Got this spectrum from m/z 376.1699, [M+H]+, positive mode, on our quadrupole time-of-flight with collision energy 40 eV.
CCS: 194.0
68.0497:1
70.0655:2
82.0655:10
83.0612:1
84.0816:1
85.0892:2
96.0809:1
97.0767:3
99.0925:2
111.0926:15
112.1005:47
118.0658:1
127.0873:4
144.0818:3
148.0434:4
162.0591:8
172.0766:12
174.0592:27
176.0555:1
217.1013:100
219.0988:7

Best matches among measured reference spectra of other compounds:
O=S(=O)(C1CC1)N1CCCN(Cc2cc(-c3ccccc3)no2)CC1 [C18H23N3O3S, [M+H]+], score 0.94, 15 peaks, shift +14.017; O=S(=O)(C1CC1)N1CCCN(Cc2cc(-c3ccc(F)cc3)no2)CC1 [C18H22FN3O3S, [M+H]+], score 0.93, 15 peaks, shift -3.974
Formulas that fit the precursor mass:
C14H28F3N3OS2 (+0.1 ppm), C19H25N3O3S (+2.6 ppm), C11H21F4N7O3 (-4.2 ppm), C20H18FN7 (+4.9 ppm), C13H25ClF3N5O2 (-6.0 ppm); 80 CHNOPSFCl formulas within 10 ppm
Give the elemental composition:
C19H25N3O3S
What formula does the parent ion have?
C19H26N3O3S+
Key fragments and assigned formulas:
174.0592 C7H12NO2S+, 172.0766 C11H10NO+, 112.1005 C6H12N2+, 111.0926 C6H11N2+, 82.0655 C5H8N+
Identify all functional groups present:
tertiary amine, sulfonamide, benzene ring
Elucidated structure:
Cc1ccc(-c2cc(CN3CCCN(S(=O)(=O)C4CC4)CC3)on2)cc1
